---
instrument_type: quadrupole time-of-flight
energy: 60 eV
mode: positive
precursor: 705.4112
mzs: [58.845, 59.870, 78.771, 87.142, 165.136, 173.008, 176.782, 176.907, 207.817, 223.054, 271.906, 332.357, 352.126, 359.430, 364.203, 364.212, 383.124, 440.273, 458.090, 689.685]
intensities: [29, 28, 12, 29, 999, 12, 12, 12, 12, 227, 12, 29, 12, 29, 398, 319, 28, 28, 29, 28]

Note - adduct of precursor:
[2M+Na]+
From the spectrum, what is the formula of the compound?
C20H27N3O2
Which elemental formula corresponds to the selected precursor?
C40H54N6NaO4+
Can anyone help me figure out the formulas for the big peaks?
165.136 C8H18N2Na+
Predicted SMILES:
CN(CC1(N(C)C)CCC1)C(=O)NC(c1ccccc1)c1ccco1
